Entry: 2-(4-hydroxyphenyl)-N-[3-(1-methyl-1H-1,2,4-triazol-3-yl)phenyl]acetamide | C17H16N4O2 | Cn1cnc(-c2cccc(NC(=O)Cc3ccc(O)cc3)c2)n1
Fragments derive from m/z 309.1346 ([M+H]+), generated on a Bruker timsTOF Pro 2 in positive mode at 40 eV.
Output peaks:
strong (>30%): 175.098 [C9H11N4+] 107.049 [C7H7O+]
medium (5-30%): 134.072 119.061
weak (<5%): 77.039 [C6H5+] 160.075
Ion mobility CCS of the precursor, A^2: 183.9
